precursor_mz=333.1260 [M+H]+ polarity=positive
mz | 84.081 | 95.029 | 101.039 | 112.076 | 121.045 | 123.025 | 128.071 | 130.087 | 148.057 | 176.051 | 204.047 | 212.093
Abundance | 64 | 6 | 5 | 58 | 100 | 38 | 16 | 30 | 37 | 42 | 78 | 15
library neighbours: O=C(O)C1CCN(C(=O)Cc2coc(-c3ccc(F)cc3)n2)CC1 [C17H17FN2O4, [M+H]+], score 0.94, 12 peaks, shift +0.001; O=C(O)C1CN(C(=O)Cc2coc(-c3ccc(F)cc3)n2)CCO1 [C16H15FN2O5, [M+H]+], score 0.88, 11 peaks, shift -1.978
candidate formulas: C17H17FN2O4 (+4.5 ppm), C10H26ClN4O2PS (-4.6 ppm), C14H27ClF2S2 (-7.1 ppm); 76 CHNOPSFCl formulas within 10 ppm
formula: C17H17FN2O4
smiles: c1oc(-c2ccc(F)cc2)nc1CC(=O)N1CCCC(C(=O)O)C1
instrument: Bruker timsTOF Pro 2
collision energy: 40 eV
ccs: 176.0
